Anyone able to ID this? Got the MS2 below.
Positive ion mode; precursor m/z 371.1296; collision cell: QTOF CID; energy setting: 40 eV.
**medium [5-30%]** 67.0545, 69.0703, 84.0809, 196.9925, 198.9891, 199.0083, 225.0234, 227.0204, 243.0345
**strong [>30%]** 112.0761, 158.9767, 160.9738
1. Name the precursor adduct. [M+H]+
2. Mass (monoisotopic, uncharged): 370.1215
3. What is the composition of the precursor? C18H25Cl2N2O2+
4. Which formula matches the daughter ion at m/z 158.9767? C7H5Cl2+
5. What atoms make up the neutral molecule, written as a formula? C18H24Cl2N2O2
6. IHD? 7
7. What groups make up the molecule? amide; primary amine; benzene ring; aryl chloride
8. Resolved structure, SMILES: NC1CCC(C(=O)NCC2(c3ccc(Cl)cc3Cl)CCOCC2)C1
